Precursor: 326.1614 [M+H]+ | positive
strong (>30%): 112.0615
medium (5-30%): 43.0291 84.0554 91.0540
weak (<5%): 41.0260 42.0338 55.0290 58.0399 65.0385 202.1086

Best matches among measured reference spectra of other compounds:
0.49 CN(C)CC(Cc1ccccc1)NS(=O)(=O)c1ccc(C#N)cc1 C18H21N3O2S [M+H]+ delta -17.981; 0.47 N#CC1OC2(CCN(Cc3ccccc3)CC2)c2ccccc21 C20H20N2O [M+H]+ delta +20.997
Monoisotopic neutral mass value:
325.1539
Formulas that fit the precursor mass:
C17H19N5O2 (+0.8 ppm), C12H22F3N5S (-2.1 ppm), C15H24N3O3P (-4.3 ppm); 16 CHNOPSFCl formulas within 5 ppm
Predicted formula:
C17H19N5O2
Main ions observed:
202.1086 C10H12N5+; 112.0615 C3H6N5+; 91.0540 C7H7+
Molecular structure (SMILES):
COc1cc(CNc2nnn(C)n2)ccc1OCc1ccccc1
Which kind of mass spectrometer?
Orbitrap ID-X, MSn scans merged into one pseudo-MS2
Which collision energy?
NCE 15/20/40/60 merged
